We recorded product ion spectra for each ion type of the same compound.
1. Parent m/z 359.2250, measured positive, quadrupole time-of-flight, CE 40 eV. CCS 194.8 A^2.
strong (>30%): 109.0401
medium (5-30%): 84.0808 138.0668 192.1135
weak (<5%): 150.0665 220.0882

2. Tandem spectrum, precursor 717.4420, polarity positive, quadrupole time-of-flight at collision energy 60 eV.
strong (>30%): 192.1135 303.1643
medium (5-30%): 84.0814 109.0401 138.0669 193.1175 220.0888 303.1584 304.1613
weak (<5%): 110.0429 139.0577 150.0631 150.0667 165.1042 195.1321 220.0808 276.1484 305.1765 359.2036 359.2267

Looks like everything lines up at 358.2177 from 359.2250 as [M+H]+; 358.2174 from 717.4420 as [2M+H]+ neutral.
1. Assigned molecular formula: C20H27FN4O
2. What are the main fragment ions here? from the [M+H]+ precursor, 192.1135 C10H14N3O+, 138.0668 C6H8N3O+, 109.0401 C5H5N2O+, 84.0808 C5H10N+
3. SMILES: C1CC(Nc2ccccc2F)CCN1C(=O)c1cc(C)n(C(C)(C)C)n1
